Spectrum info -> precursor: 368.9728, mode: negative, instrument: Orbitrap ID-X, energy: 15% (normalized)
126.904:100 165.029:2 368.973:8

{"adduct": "[M-H]-", "formula": "C13H11IN2O3", "class": "Benzenoids > Benzene and substituted derivatives > Benzoic acids and derivatives", "smiles": "Cc1occc1C(=O)NNC(=O)c1ccccc1I", "name": "N'-(2-iodobenzoyl)-2-methyl-3-furohydrazide"}
